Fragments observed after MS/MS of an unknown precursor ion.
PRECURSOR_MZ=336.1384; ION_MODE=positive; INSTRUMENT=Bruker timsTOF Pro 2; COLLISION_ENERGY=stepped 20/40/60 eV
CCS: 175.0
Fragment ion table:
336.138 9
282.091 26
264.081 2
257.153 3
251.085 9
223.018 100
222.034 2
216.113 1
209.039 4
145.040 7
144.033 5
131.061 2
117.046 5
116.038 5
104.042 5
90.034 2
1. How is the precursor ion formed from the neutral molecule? [M+H]+
2. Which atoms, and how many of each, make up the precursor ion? C16H22N3O3S+
3. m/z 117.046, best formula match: C7H5N2+
4. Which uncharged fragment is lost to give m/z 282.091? C4H6
5. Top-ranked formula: C16H21N3O3S
6. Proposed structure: CCCN(CC1CC1)C(=O)c1nc(S(C)(=O)=O)n2ccccc12
